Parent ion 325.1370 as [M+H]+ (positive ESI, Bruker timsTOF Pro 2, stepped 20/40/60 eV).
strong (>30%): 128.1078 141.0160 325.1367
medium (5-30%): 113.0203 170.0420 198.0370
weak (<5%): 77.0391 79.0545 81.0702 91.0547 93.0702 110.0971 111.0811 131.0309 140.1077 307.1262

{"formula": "C16H18F2N2O3", "smiles": "c1(C(=O)NCC(=O)N2CC3(CCOCC3)C2)cc(F)cc(F)c1"}
